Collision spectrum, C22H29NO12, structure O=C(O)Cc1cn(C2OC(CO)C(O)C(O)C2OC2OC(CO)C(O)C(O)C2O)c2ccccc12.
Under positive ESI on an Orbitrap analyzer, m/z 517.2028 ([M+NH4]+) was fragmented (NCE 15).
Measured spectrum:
**strong [>30%]** 176.0709	338.1235
**medium [5-30%]** 218.0816	320.1129
